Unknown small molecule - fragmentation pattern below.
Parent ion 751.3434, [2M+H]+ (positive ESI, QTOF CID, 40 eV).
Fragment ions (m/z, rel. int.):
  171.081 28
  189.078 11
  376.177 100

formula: C21H21N5O2
smiles: c1c(C(=O)NCc2ccc3cc(OC)ccc3c2)c(-c2cnn(C)c2)nn1C
name: N-[(6-methoxynaphthalen-2-yl)methyl]-1,1'-dimethyl-1H,1'H-[3,4'-bipyrazole]-4-carboxamide
